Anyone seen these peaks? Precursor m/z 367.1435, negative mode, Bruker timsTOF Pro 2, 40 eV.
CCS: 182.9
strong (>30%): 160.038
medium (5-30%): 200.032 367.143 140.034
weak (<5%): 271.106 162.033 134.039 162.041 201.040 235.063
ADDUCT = [M-H]-
FORMULA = C19H20F4N2O
SMILES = CC(C)C(NCC(=O)Nc1ccccc1C(F)(F)F)c1ccc(F)cc1
